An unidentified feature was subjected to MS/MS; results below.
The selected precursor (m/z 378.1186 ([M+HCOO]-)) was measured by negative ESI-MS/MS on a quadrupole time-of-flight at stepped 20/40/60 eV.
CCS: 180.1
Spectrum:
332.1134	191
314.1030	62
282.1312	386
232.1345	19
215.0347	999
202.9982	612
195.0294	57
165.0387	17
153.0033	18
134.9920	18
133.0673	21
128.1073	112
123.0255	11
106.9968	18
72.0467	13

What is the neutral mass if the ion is [M+HCOO]-? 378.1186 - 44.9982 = 333.1204 Da.
Formula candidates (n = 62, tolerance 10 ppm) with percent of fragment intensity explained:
C15H21F2NO3S -1.9 ppm, 100%
C13H15F4N5O -2.6 ppm, 100%
C15H19ClF3N3 -4.7 ppm, 100%
C13H15N7O4 +5.5 ppm, 100%
C10H16F5N5O2 -6.1 ppm, 100%
Fragment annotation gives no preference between C15H21F2NO3S and C13H15N7O4; C15H21F2NO3S is the formula (-1.9 ppm, RDBE 5).
My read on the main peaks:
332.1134 C15H20F2NO3S-, loss of formic acid from the adduct (CH2O2)
314.1030 C15H18F2NO2S-, loss of CH4O3
215.0347 C10H9F2OS-, loss of C6H13NO4
202.9982 C8H5F2O2S-, loss of C8H17NO3
128.1073 C7H14NO-, loss of C9H8F2O4S
These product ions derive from C(C)(C(=O)NC(C)(C)C)S(=O)Cc1cccc(OC(F)F)c1, molecular formula C15H21F2NO3S.
